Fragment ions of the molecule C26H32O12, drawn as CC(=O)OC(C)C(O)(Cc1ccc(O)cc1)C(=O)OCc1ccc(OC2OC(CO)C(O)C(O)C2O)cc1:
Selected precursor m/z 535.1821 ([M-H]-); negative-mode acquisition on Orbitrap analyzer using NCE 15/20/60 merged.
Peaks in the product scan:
59.0135 44 C2H3O2-
106.0422 3 C7H6O-
134.0372 15 C8H6O2-
163.0765 50 C10H11O2-
267.0860 100 C13H15O6-
429.1382 3 C19H25O11-
